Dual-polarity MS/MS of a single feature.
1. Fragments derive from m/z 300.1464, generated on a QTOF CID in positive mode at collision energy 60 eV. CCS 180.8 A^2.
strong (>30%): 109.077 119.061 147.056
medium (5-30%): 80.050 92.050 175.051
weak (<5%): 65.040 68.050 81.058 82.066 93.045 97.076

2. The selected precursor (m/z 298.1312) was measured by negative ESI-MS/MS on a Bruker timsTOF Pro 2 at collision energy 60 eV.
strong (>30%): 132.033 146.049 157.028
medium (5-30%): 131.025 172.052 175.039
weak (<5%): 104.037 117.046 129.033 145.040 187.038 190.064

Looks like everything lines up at 299.1391 from 300.1464 as [M+H]+; 299.1385 from 298.1312 as [M-H]- neutral.
1. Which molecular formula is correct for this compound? C15H17N5O2
2. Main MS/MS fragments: from the [M-H]- precursor, 175.039 C8H5N3O2-, 172.052 C9H6N3O-, 131.025 C7H3N2O-
3. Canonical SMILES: Cc1c(CNC(=O)c2ccc3c(c2)[nH]c(=O)n3C)cnn1C
